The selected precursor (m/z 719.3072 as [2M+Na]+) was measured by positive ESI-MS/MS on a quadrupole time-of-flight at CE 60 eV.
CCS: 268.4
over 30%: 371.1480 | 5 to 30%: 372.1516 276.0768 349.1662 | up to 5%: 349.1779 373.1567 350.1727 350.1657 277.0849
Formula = C20H20N4O2
Groups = amide, benzene ring
Smiles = CCN(CC)C(=O)c1cccc(NC(=O)c2cnc3ccccc3n2)c1
Name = N-[3-(diethylcarbamoyl)phenyl]quinoxaline-2-carboxamide
